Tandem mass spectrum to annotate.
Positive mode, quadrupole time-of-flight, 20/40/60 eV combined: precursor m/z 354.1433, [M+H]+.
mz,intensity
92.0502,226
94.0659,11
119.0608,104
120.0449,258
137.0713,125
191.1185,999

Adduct [M+H]+ -> M = 354.1433 - 1.0073 = 353.1360 Da
Formula: C17H18F3N3O2, +2.6 ppm, RDBE 9 (one of 66 candidates at 10 ppm).
Sub-formulas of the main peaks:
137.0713 C7H9N2O+, loss of C10H10F3NO
120.0449 C7H6NO+, loss of C10H13F3N2O
119.0608 C7H7N2+, loss of C10H12F3NO2
Fragment-to-structure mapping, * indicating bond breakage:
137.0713 *NC(=O)c1cccnc1C
120.0449 *C(=O)c1cccnc1C
The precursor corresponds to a C17H18F3N3O2 species with structure Cc1ncccc1C(=O)NC(C)(C)COc1ccc(C(F)(F)F)cn1.
